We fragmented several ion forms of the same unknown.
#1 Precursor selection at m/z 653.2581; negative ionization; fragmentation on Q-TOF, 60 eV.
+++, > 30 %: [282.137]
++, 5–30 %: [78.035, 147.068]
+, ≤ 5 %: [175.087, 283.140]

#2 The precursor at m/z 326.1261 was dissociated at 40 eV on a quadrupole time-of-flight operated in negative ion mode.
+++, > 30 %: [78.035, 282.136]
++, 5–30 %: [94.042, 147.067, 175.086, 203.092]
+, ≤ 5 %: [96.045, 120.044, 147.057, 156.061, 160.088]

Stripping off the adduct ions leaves 327.1327 from 653.2581 as [2M-H]-, 327.1334 from 326.1261 as [M-H]-.
Formula	C16H17N5O3
Fragments	from the [M-H]- precursor, 282.136 C15H16N5O-; 203.092 C10H11N4O-; 147.067 C7H7N4-; 94.042 C4H4N3-; 78.035 C5H4N-
Name	5-{[1-(pyrimidin-2-yl)piperidin-4-yl]carbamoyl}pyridine-2-carboxylic acid
Smiles	O=C(NC1CCN(c2ncccn2)CC1)c1ccc(C(=O)O)nc1
